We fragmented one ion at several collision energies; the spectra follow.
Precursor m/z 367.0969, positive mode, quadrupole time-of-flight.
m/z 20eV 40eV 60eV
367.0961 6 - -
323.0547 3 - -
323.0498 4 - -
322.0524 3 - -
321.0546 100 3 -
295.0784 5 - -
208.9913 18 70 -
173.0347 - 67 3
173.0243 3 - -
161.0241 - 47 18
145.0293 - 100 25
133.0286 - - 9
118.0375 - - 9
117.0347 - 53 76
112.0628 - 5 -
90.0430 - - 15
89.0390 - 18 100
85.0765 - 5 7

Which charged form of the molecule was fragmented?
[M+H]+
Major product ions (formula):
321.0546 C14H13N2O5S+; 208.9913 C9H5O4S+; 145.0293 C9H5O2+; 117.0347 C8H5O+
Candidate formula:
C16H18N2O6S
Structure, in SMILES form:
CCOC(=O)N1CCN(S(=O)(=O)c2ccc3oc(=O)ccc3c2)CC1
